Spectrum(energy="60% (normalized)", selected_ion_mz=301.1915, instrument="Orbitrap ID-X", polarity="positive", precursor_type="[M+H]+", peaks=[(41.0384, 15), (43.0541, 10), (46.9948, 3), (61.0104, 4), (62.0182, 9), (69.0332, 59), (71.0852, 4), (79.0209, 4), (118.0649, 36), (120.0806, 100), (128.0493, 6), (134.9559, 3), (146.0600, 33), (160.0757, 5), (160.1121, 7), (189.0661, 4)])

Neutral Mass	300.1838
Precursor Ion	C18H25N2O2+
Fragments	120.0806 C8H10N+, 118.0649 C8H8N+, 69.0332 C4H5O+
Formula	C18H24N2O2
Rdbe	8
Groups	amide, benzene ring
Smiles	CC(C)CCNC(=O)c1cccc2c1CCN2C(=O)C1CC1
Name	1-CYCLOPROPANECARBONYL-N-(3-METHYLBUTYL)-2,3-DIHYDRO-1H-INDOLE-4-CARBOXAMIDE
